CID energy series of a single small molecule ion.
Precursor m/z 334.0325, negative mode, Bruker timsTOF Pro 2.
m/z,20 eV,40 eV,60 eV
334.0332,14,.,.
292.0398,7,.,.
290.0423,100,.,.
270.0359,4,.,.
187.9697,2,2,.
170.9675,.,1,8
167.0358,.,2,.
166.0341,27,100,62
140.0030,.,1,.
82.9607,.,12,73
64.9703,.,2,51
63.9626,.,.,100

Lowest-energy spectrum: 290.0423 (C12H14ClFNO2S-) on top. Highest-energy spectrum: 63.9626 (O2S-) on top.
In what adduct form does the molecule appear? [M-H]-
Fragmentation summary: 290.0423 C12H14ClFNO2S-, 166.0341 C5H9FNO2S-, 64.9703 HO2S-, 63.9626 O2S-
Formula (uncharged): C13H15ClFNO4S
Annotated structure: c1c(S(=O)(=O)N2CCCC(F)C2)cc(Cl)c(C)c1C(=O)O
